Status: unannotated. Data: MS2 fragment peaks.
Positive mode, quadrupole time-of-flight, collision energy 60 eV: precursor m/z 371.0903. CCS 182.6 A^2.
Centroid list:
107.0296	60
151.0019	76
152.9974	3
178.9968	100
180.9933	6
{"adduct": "[M+H]+", "formula": "C16H19FN2O3S2", "groups": "amide, sulfonamide, benzene ring, piperidine, thiophene, aryl fluoride", "smiles": "CS(=O)(=O)NCC1CCCN(C(=O)c2cc3cc(F)ccc3s2)C1", "name": "N-{[1-(5-fluoro-1-benzothiophene-2-carbonyl)piperidin-3-yl]methyl}methanesulfonamide"}
